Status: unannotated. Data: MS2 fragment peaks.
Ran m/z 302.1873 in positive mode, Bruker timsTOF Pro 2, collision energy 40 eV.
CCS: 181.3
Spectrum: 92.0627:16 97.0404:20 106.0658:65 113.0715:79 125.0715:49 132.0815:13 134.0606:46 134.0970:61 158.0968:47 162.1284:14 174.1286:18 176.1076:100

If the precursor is [M+H]+, then M = 302.1873 - 1.0073 = 301.1800 Da.
Within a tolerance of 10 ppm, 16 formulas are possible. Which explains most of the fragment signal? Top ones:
C14H24FN3O3 -0.5 ppm, 58%
C17H23N3O2 +3.3 ppm, 100%
C12H24ClN7 +6.1 ppm, 57%
C14H27N3O2S -7.9 ppm, 58%
C10H20FN9O +8.4 ppm, 100%
Fragment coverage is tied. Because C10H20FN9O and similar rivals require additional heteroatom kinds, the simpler C17H23N3O2 is chosen (+3.3 ppm; RDBE 8).
Peak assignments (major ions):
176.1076 C11H14NO+, loss of C6H10N2O
134.0970 C9H12N+, loss of C8H12N2O2
125.0715 C6H9N2O+, loss of C11H15NO
113.0715 C5H9N2O+, loss of C12H15NO
106.0658 C7H8N+, loss of C10H16N2O2
Rough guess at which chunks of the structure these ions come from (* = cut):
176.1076 *C(=O)Nc1ccccc1C(C)(C)C
125.0715 *COc1cnn(CC)c1
113.0715 *Oc1cnn(CC)c1
Answer: C17H23N3O2, CCn1cc(OCC(=O)Nc2ccccc2C(C)(C)C)cn1
